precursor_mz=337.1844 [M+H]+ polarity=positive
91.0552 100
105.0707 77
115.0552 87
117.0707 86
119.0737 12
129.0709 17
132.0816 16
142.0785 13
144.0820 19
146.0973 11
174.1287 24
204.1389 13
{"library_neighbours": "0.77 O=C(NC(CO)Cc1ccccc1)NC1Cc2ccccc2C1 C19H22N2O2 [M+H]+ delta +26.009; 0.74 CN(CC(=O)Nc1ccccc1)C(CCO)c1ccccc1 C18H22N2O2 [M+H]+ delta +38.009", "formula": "C17H22F2N4O", "precursor_ion": "C17H23F2N4O+", "smiles": "CC1COC(c2ccccc2)C(C)N1Cc1ncnn1CC(F)F", "instrument": "Bruker timsTOF Pro 2", "collision_energy": "60 eV", "ccs": "176.5"}
